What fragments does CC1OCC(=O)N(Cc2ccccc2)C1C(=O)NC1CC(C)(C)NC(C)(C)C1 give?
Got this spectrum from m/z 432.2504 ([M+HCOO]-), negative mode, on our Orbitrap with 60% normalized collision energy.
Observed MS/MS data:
[41.9980,6] <CNO->
[44.9977,100]
[57.0340,2] <C3H5O->
[59.0133,3] <C2H3O2->
[91.0547,5] <C7H7->
[99.0445,3] <C5H7O2->
[144.0812,3] <C10H10N->
[146.0968,63] <C10H12N->
[162.0553,3] <C9H8NO2->
[168.0811,3] <C12H10N->
[204.1026,2] <C12H14NO2->
[223.1807,3] <C13H23N2O->
